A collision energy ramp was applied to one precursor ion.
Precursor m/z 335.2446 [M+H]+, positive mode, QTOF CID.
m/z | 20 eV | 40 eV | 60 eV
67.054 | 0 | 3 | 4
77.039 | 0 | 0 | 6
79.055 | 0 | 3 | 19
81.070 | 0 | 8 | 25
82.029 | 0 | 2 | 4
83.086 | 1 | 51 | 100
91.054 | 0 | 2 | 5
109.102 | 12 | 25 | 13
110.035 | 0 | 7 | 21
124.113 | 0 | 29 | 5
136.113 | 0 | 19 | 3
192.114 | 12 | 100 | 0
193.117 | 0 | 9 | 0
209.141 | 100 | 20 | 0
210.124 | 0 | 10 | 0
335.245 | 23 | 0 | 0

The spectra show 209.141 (C10H17N4O+) as the strongest signal at low energy, with 83.086 (C6H11+) taking its place at high energy.
What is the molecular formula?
C18H30N4O2
Annotation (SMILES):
Cc1c(C(=O)NC(C2CC2)C(C)(C)CO)nnn1CC1CCCC1
Name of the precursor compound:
1-(cyclopentylmethyl)-N-(1-cyclopropyl-3-hydroxy-2,2-dimethylpropyl)-5-methyl-1H-1,2,3-triazole-4-carboxamide
